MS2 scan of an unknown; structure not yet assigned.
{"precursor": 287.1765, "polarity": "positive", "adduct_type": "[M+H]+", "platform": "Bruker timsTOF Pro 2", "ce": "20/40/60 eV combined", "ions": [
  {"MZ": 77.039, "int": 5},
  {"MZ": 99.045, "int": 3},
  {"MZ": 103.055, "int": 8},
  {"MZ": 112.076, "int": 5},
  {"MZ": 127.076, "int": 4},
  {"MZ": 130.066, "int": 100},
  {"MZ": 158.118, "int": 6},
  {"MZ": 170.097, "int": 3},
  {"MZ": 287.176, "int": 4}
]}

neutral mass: 286.1681
precursor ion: C17H23N2O2+
fragments: 158.118 C8H16NO2+, 130.066 C9H8N+, 127.076 C7H11O2+, 112.076 C6H10NO+, 77.039 C6H5+
formula: C17H22N2O2
groups: amide, benzene ring, indole
smiles: CCOC1CC(C(=O)N(C)Cc2cccc3[nH]ccc23)C1
